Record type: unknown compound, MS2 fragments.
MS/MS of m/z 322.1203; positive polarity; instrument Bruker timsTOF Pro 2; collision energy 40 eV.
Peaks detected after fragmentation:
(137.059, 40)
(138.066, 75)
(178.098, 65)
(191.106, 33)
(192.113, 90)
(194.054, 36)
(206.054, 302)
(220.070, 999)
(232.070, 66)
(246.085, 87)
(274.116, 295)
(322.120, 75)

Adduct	[M+H]+
Formula	C13H18F3N3OS
Groups	thioether; piperidine; trifluoromethyl
Smiles	CSCC1CCCN(c2ccc(OCC(F)(F)F)nn2)C1
